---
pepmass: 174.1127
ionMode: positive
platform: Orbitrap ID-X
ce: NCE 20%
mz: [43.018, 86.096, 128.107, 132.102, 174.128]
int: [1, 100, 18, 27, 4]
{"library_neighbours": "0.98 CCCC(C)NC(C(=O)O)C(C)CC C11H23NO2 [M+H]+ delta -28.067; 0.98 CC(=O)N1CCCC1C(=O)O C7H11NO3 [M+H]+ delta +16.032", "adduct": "[M+H]+", "candidate_formulas": "C8H15NO3 (+1.3 ppm)", "formula": "C8H15NO3", "fragments": "132.102 C6H14NO2+, 128.107 C7H14NO+, 86.096 C5H12N+", "diagnostic_ions": "86.096 = leucine/isoleucine immonium", "np_class": "Amino acids and Peptides; Small peptides", "name": "N-Acetyl-L-leucine", "smiles": "CC(=O)NC(CC(C)C)C(=O)O", "reported_from": "Phaseolus vulgaris, Mus musculus"}
